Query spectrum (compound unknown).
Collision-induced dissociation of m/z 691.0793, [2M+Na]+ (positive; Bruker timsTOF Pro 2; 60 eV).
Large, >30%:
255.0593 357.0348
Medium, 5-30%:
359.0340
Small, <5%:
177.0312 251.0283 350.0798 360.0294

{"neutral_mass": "334.0446", "formula": "C15H14N2O3S2", "smiles": "CS(=O)(=O)CCn1nc(-c2cccs2)c2ccccc2c1=O"}
